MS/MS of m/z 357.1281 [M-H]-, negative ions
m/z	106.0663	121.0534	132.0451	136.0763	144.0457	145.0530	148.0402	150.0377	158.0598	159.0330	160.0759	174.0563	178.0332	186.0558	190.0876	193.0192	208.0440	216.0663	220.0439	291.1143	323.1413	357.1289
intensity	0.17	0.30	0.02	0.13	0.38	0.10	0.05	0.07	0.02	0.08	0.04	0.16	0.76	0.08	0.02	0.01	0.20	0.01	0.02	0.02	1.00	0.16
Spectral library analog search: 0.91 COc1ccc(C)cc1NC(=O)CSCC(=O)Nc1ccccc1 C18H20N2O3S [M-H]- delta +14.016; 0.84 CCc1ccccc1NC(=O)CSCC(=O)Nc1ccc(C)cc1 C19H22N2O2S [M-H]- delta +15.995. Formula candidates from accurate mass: C19H22N2O3S (+0.7 ppm), C22H18F4 (+2.5 ppm), C16H21ClF2N4O (-5.1 ppm); 90 CHNOPSFCl formulas within 10 ppm. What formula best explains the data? C19H22N2O3S. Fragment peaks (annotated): 208.0440 C10H10NO2S-; 178.0332 C9H8NOS-; 150.0377 C8H8NS-; 145.0530 C9H7NO-; 144.0457 C9H6NO-; 136.0763 C8H10NO-; 121.0534 C7H7NO-; 106.0663 C7H8N-. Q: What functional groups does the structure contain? amide; methoxy; thioether; benzene ring. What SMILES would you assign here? COc1ccc(C)cc1NC(=O)CSCC(=O)Nc1ccc(C)cc1. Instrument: Bruker timsTOF Pro 2. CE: 20/40/60 eV combined. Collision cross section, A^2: 188.9.
